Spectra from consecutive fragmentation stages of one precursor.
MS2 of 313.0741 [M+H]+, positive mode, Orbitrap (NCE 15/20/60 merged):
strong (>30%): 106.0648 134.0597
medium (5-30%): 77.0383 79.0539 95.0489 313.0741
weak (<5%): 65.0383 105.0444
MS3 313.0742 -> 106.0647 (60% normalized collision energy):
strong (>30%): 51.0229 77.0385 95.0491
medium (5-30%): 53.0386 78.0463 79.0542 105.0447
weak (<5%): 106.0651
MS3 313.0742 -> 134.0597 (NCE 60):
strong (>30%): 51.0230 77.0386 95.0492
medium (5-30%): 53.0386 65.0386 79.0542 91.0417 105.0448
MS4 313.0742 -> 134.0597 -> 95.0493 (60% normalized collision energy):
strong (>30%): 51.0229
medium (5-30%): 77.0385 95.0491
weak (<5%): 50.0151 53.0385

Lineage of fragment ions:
C17H14ClN2O2+ -(C10H6ClNO2)-> C7H8N+
C17H14ClN2O2+ -(C9H6ClNO)-> C8H8NO+ -(C2HN)-> C6H7O+
1. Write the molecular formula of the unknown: C17H13ClN2O2
2. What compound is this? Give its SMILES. CN(C(=O)Oc1ccnc2cc(Cl)ccc12)c1ccccc1
